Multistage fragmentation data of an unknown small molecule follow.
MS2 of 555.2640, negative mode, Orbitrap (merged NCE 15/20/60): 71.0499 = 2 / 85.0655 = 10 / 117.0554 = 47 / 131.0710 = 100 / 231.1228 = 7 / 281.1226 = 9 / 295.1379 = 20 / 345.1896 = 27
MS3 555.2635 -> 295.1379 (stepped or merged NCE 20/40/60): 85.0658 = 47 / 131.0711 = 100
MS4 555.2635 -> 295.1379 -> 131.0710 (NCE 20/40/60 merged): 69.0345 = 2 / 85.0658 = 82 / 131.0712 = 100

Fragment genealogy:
C24H43O14- -(C12H20O6)-> C12H23O8- -(C6H12O5)-> C6H11O3-
1. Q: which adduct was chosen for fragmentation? [M+HCOO]-
2. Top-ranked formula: C23H42O12
3. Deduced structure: OC(COC(=O)C(OC(=O)C(OC(=O)C(O)C(C)CC)C(C)C)C(C)CC)C(O)C(O)C(O)CO
